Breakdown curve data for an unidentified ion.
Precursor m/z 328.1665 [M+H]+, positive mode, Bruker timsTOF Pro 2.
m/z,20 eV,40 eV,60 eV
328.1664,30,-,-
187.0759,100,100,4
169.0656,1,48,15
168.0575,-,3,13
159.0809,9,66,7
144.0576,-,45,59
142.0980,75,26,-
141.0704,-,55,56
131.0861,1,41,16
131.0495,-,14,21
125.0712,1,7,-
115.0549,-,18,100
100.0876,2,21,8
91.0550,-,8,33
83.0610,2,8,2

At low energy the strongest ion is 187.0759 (C12H11O2+), but at high energy 115.0549 (C9H7+) outgrows it.
Formula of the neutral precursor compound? C18H21N3O3
Structure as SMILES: Cc1nc(CCN(C)C(=O)C2CC23CCOc2ccccc23)no1
